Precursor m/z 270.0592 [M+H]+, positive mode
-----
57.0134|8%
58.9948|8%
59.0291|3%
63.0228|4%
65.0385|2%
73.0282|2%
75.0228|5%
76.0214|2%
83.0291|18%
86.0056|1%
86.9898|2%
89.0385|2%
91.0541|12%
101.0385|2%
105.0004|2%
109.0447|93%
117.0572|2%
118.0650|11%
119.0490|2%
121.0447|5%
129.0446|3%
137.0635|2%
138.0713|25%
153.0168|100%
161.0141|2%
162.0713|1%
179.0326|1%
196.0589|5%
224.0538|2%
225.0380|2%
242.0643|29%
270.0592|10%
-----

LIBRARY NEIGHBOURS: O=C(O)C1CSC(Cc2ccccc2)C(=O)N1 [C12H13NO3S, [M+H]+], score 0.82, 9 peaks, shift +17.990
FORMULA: C12H12FNO3S
DIAGNOSTIC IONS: 109.0447 = fluorobenzyl; 91.0541 = benzyl/tropylium
SMILES: O=C(O)C1CSC(Cc2ccc(F)cc2)C(=O)N1
INSTRUMENT: Orbitrap ID-X, MSn scans merged into one pseudo-MS2
COLLISION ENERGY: stepped or merged NCE 20/30/40/60
